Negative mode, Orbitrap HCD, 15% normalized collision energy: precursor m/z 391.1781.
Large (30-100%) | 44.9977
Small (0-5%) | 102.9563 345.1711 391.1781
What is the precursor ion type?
[M+HCOO]-
MolecularFormula:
C18H23FN4O2
Formula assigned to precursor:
C19H24FN4O4-
Give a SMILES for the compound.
CC1CN(C(=O)NCCc2cn(C)c3cc(F)ccc23)CC(=O)N1C
